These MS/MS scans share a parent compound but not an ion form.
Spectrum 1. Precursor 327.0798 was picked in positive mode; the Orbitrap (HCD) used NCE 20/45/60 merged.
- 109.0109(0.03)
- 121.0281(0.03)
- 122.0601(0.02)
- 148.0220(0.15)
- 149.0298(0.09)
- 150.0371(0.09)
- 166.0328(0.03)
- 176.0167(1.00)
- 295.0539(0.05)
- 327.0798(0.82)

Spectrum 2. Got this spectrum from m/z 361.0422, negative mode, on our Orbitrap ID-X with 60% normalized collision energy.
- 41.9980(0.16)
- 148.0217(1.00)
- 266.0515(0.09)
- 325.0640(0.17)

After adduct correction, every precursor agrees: 326.0725 from 327.0798 as [M+H]+; 326.0728 from 361.0422 as [M+Cl]-.
Question: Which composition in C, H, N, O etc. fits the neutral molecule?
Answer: C17H14N2O3S
Question: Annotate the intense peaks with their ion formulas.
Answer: from the [M+Cl]- precursor, 325.0640 C17H13N2O3S-; 266.0515 C15H10N2OS-; 41.9980 CNO-
Question: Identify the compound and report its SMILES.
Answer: COC(=O)c1ccc(NC(=O)c2ccc3nc(C)sc3c2)cc1
Question: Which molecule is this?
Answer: 4-[[(2-methyl-1,3-benzothiazol-6-yl)-oxomethyl]amino]benzoic acid methyl ester
